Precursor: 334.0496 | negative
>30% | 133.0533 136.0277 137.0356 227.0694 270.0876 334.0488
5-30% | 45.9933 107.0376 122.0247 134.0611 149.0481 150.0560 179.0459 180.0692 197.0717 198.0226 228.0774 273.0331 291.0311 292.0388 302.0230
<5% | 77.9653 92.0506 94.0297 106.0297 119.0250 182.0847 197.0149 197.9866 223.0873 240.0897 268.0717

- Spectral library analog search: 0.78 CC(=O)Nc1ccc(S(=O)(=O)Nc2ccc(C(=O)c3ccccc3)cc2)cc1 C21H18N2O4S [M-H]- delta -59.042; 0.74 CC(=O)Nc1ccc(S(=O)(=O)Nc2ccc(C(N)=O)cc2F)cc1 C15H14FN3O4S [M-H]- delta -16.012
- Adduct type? [M-H]-
- What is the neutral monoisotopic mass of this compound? 335.0576
- So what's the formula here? C14H13N3O5S
- Assign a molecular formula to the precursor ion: C14H12N3O5S-
- Which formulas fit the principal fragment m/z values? 137.0356 C6H5N2O2-; 136.0277 C6H4N2O2-; 133.0533 C8H7NO-
- Superclass/class: Benzenoids > Benzene and substituted derivatives > Sulfanilides
- What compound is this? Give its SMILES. CC(=O)Nc1ccc(S(=O)(=O)Nc2ccc([N+](=O)[O-])cc2)cc1
- Proposed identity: sulfanitran
- MS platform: Orbitrap ID-X
- CE: NCE 45
